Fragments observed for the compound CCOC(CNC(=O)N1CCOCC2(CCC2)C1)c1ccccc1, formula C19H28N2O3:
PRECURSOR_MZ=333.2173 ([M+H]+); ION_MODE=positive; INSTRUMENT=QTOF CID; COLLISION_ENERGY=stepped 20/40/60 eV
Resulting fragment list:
+++ (>30%): m/z 81.0710 [C6H9+],142.1233 [C8H16NO+],287.1757 [C17H23N2O2+]
++ (5-30%): m/z 79.0554 [C6H7+],88.0403 [C3H6NO2+],168.1024 [C9H14NO2+],333.2171 [C19H29N2O3+]
+ (<5%): m/z 120.0815 [C8H10N+]
